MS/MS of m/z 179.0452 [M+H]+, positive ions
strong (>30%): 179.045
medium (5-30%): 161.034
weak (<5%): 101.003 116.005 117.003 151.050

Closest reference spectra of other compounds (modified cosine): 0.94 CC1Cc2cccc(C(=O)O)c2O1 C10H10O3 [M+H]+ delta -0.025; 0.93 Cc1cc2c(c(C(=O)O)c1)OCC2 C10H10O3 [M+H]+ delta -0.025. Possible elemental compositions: C8H6N2O3 (+0.5 ppm), C6H8F2N2S (+1.7 ppm). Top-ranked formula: C8H6N2O3. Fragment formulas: 161.034 C8H5N2O2+. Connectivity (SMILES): O=C(O)c1cccc2[nH]c(=O)[nH]c12. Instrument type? Orbitrap ID-X. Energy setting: NCE 20%.
